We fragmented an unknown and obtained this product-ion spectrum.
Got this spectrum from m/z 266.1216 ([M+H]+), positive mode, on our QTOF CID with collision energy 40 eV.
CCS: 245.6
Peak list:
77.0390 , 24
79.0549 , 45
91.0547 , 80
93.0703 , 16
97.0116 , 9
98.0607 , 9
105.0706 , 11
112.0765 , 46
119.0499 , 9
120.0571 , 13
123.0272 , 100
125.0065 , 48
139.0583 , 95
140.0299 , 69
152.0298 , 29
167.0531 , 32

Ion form [M+H]+; neutral M computed as 266.1216 - 1.0073 = 265.1143.
11 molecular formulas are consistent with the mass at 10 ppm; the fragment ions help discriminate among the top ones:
C14H19NO2S +2.5 ppm, 100%
C9H20ClN5S +5.8 ppm, 55%
C11H17F2NO4 +6.6 ppm, 54%
C7H16FN7OS +8.4 ppm, 100%
Parsimony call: C14H19NO2S (+2.5 ppm, RDBE 6) beats C7H16FN7OS, which covers the fragments equally but needs more heteroatom kinds.
Fragments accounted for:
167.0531 C9H11OS+, loss of C5H9NO
152.0298 C8H8OS+, loss of C6H12NO
140.0299 C7H8OS+, loss of C7H12NO
139.0583 C8H11S+, loss of C6H9NO2
125.0065 C6H5OS+, loss of C8H15NO
123.0272 C7H7S+, loss of C7H13NO2
112.0765 C6H10NO+, loss of C8H10OS
91.0547 C7H7+, loss of C7H13NO2S
79.0549 C6H7+, loss of C8H13NO2S
Give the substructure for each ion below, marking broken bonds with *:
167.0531 *C(C)Oc1ccc(SC)cc1
140.0299 *Oc1ccc(SC)cc1
125.0065 *Oc1ccc(S*)cc1
123.0272 *c1ccc(SC)cc1
The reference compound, CSc1ccc(OC(C)C(=O)NC2CC2C)cc1, has the formula C14H19NO2S.
